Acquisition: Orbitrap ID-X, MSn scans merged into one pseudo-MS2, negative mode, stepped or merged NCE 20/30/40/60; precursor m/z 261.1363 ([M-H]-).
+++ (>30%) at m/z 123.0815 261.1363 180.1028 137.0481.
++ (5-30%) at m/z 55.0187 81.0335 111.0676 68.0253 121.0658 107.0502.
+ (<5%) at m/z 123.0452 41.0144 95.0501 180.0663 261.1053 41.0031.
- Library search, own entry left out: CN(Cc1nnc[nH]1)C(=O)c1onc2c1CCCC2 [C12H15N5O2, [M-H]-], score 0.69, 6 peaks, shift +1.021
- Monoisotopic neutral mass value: 262.1430
- Best-fit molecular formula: C13H18N4O2
- Detected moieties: amide, furan
- Structure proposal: Cc1oc(C(C)C)cc1C(=O)N(C)Cc1ncn[nH]1
